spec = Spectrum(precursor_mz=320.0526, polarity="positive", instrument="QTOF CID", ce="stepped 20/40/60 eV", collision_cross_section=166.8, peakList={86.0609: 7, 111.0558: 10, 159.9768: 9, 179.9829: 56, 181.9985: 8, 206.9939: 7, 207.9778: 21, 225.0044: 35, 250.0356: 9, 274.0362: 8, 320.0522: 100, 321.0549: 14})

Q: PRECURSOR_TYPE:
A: [M+H]+
Q: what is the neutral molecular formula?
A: C11H9ClF3N5O
Q: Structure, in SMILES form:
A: FC(F)(F)c1cnc(C(=O)NCc2cn(C)nn2)c(Cl)c1
